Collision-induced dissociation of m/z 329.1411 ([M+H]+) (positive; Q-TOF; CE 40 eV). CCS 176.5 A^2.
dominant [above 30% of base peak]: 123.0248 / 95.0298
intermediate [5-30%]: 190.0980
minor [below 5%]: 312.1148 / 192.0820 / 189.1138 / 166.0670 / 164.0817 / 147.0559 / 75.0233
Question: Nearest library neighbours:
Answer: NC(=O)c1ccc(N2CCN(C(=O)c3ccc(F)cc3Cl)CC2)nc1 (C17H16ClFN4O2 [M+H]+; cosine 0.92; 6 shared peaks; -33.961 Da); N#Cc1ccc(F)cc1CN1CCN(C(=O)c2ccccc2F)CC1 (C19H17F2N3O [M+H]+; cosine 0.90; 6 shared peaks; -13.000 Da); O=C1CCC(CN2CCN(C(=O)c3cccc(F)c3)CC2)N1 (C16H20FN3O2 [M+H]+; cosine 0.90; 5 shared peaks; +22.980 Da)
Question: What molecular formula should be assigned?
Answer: C17H17FN4O2
Question: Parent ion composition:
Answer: C17H18FN4O2+
Question: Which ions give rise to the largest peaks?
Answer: 312.1148 C17H15FN3O2+, 192.0820 C11H11FNO+, 190.0980 C10H12N3O+, 123.0248 C7H4FO+, 95.0298 C6H4F+
Question: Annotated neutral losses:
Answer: H3N (ammonia) to 312.1148
Question: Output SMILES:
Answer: NC(=O)c1ccc(N2CCN(C(=O)c3cccc(F)c3)CC2)nc1
